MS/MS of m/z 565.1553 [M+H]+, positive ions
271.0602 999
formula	C26H28O14
class	Phenylpropanoids and polyketides > Flavonoids > Flavonoid glycosides
groups	phenol, alcohol, glycoside, benzene ring
smiles	O=c1cc(-c2ccc(O)cc2)oc2cc(OC3OC(CO)C(O)C(O)C3OC3OCC(O)(CO)C3O)cc(O)c12
name	apiin
reported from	Petroselinum crispum, Linum salsoloides, Limonium axillare, Lens culinaris and 1 more
instrument	Orbitrap ID-X
collision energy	30% (normalized)
